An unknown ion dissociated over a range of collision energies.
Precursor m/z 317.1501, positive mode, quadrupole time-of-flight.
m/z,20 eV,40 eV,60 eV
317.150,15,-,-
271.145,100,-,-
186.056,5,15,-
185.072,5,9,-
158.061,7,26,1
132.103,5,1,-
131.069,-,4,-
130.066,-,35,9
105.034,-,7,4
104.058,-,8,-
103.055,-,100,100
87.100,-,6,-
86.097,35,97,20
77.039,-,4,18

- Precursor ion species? [M+H]+
- Main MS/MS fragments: 271.145 C16H19N2O2+, 186.056 C11H8NO2+, 158.061 C10H8NO+, 130.066 C9H8N+, 86.097 C5H12N+, 77.039 C6H5+
- Which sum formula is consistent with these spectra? C17H20N2O4
- Which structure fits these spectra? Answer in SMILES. CCCC(C)(NC(=O)Cc1coc(-c2ccccc2)n1)C(=O)O
